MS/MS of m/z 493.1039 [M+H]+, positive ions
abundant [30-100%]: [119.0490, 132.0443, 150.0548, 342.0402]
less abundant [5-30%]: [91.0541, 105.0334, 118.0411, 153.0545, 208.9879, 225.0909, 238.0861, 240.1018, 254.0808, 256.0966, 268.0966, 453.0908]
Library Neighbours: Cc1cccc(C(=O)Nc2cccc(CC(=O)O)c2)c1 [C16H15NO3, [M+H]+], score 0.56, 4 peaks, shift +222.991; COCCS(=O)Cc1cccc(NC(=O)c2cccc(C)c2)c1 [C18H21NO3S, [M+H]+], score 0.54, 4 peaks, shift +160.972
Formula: C23H19F3N2O5S
Fragments: 453.0908 C23H18FN2O5S+, 342.0402 C15H11F3NO3S+, 150.0548 C8H8NO2+, 132.0443 C8H6NO+, 119.0490 C8H7O+
Diagnostic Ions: 105.0334 = benzoyl, 91.0541 = benzyl/tropylium
Rdbe: 14
Smiles: O=C(Nc1ccc2c(c1)OCCO2)c1ccc(CNS(=O)(=O)c2cccc(C(F)(F)F)c2)cc1
Instrument: Orbitrap ID-X
Collision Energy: 45% (normalized)
